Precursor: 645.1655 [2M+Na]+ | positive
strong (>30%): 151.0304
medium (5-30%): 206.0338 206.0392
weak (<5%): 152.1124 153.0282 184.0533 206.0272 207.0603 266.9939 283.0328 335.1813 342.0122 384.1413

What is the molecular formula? C12H17N5OS2. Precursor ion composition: C24H34N10NaO2S4+. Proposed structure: n1cscc1CN(C)C(=O)Nc1nnc(C(C)(C)C)s1. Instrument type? Bruker timsTOF Pro 2. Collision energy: 60 eV. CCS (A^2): 248.6.
